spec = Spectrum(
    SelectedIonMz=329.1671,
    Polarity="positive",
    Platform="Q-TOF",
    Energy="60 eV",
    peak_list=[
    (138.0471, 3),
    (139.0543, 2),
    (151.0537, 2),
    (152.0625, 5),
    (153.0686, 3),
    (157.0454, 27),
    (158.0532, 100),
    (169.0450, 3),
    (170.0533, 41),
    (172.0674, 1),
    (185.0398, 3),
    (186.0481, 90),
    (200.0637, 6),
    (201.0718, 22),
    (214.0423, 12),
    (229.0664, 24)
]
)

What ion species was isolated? [M+H]+. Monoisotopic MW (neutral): 328.1587. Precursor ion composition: C19H22FN2O2+. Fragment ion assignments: 229.0664 C14H10FO2+; 186.0481 C12H7FO+; 170.0533 C12H7F+; 158.0532 C11H7F+; 157.0454 C11H6F+. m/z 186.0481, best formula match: C12H7FO+. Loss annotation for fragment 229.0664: C5H12N2. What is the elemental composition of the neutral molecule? C19H21FN2O2. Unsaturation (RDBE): 10. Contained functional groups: amide, methoxy, primary amine, benzene ring, piperidine, aryl fluoride. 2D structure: COc1ccc(-c2ccc(C(=O)N3CCCC(N)C3)c(F)c2)cc1. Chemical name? 1-{3-fluoro-4'-methoxy-[1,1'-biphenyl]-4-carbonyl}piperidin-3-amine.
